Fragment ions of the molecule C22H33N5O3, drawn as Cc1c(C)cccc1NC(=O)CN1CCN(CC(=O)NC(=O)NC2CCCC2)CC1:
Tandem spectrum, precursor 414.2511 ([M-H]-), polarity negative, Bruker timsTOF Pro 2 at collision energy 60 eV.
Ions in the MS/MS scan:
-----
93.0458: 2
120.0819: 100
126.0671: 36
130.0627: 2
131.0386: 3
146.0586: 2
154.0986: 15
177.1005: 3
177.1044: 3
182.0931: 5
230.1280: 12
260.1797: 3
285.1685: 2
-----
Ion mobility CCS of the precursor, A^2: 209.5
